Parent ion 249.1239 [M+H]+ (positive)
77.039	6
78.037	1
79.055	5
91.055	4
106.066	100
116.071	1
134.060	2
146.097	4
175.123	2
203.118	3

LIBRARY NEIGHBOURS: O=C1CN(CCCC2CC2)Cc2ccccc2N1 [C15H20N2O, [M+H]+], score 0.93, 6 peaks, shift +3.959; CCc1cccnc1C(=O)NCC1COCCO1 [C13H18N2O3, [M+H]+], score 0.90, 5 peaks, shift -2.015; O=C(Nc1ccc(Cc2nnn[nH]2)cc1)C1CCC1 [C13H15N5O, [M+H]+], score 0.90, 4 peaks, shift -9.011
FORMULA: C13H16N2O3
FRAGMENTS: 146.097 C10H12N+, 106.066 C7H8N+, 91.055 C7H7+, 79.055 C6H7+, 77.039 C6H5+
SMILES: CCC(C(=O)O)N1CC(=O)Nc2ccccc2C1
INSTRUMENT: Bruker timsTOF Pro 2
COLLISION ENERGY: stepped 20/40/60 eV
CCS: 154.9
